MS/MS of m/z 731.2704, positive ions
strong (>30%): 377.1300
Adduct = [2M+Na]+
Formula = C15H17F3N6O
Instrument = Bruker timsTOF Pro 2
Collision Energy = 20/40/60 eV combined
Ccs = 258.8
